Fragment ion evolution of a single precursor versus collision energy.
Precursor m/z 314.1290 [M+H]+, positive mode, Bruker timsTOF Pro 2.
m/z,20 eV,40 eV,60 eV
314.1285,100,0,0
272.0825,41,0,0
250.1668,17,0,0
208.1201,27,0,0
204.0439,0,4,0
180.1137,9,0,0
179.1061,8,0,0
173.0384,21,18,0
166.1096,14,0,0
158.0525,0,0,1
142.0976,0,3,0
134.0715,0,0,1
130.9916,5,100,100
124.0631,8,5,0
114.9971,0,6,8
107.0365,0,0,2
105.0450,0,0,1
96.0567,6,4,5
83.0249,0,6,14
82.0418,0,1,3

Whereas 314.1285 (C12H20N5O3S+) is the most intense fragment under gentle conditions, 130.9916 (C3H3N2O2S+) prevails under harsh ones.
Fragments	272.0825 C9H14N5O3S+, 173.0384 C6H9N2O2S+, 130.9916 C3H3N2O2S+
Formula	C12H19N5O3S
Smiles	CC(C)n1cc(S(=O)(=O)Nc2noc(C(C)(C)C)n2)cn1
Name	N-(5-tert-butyl-1,2,4-oxadiazol-3-yl)-1-(propan-2-yl)-1H-pyrazole-4-sulfonamide
